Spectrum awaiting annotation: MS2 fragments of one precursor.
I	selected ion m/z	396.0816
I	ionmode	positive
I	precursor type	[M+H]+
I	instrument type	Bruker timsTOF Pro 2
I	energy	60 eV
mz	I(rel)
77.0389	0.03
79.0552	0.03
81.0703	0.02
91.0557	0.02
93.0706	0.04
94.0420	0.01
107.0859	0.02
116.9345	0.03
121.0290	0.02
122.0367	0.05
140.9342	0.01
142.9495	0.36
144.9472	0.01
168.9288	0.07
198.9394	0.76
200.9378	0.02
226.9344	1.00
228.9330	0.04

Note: [M+H]+ assumed; M = 396.0816 - 1.0073 = 395.0743 Da.
The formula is C18H22BrNO4 (+2.8 ppm, RDBE 8).
Observed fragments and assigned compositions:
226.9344 C8H4BrO3+, loss of C10H19NO
198.9394 C7H4BrO2+, loss of C11H19NO2
168.9288 C6H2BrO+, loss of C12H21NO3
142.9495 C5H4Br+, loss of C13H19NO4
122.0367 C7H6O2+, loss of C11H17BrNO2
93.0706 C7H9+, loss of C11H14BrNO4
77.0389 C6H5+, loss of C12H18BrNO4; phenyl
Structural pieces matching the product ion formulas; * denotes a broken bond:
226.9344 *C(=O)c1cc2c(cc1Br)OCO2
198.9394 *c1cc2c(cc1Br)OCO2
122.0367 *c1cc2c(cc1*)OCO2
Solution: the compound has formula C18H22BrNO4 and SMILES O=C(NCC1(C2CCCCO2)CCC1)c1cc2c(cc1Br)OCO2.
